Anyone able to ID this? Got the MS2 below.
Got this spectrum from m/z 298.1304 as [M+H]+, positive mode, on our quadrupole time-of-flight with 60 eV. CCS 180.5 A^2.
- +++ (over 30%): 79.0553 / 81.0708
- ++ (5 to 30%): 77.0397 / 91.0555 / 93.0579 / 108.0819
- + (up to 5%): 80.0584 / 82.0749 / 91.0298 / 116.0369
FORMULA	C15H15N5O2
RDBE	11
SMILES	N#CC1(c2nc(-c3ccc(C(N)=O)nc3)no2)CCCCC1
